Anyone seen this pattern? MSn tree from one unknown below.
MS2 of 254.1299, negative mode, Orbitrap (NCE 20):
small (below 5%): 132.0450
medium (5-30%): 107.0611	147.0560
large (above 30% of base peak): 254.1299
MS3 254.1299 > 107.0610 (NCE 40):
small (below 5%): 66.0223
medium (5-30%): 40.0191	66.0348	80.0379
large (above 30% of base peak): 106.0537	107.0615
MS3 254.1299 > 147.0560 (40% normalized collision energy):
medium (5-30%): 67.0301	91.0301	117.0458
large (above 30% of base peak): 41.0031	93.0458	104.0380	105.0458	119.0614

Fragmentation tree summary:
C15H16N3O- -(C9H9NO)-> C6H7N2-
C15H16N3O- -(C7H9N)-> C8H7N2O-
Determine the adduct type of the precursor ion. [M-H]-. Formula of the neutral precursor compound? C15H17N3O. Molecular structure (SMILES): Cc1ccccc1NC(=O)Cn1ccnc1C1CC1.
